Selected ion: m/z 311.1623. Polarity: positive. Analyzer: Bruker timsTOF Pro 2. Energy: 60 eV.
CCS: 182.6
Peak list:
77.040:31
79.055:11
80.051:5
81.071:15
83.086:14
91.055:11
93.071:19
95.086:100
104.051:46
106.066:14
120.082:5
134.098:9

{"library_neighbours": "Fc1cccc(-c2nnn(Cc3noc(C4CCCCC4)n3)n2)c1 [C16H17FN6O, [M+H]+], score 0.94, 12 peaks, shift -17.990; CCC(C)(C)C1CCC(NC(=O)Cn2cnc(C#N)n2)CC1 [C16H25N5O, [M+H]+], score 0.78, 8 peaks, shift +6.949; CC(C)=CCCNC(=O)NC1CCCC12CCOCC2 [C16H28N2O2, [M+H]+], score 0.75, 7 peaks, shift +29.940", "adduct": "[M+H]+", "candidate_formulas": "C16H18N6O (+2.6 ppm), C20H22O3 (-6.0 ppm), C12H24ClFN4O2 (-7.0 ppm), C13H28ClN2O2P (-8.6 ppm); 33 CHNOPSFCl formulas within 10 ppm", "formula": "C16H18N6O", "precursor_ion": "C16H19N6O+", "fragments": "83.086 C6H11+, 81.071 C6H9+, 79.055 C6H7+, 77.040 C6H5+", "smiles": "c1ccc(-c2nnn(Cc3noc(C4CCCCC4)n3)n2)cc1"}
